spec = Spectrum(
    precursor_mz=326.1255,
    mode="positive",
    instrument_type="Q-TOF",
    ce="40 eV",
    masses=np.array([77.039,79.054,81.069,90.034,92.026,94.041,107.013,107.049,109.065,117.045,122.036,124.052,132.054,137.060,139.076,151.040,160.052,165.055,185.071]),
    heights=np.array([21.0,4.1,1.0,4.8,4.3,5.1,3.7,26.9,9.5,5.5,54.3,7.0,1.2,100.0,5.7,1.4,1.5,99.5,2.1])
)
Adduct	[M+H]+
Candidate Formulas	C16H15N5O3 (+2.3 ppm), C14H17F2N5S (+2.9 ppm), C12H21ClFN3O4 (-6.9 ppm); 44 CHNOPSFCl formulas within 10 ppm
Formula	C16H15N5O3
Groups	amide, methoxy, benzene ring
Smiles	COc1cc(OC)cc(C(=O)Nc2cccc(-c3nnn[nH]3)c2)c1
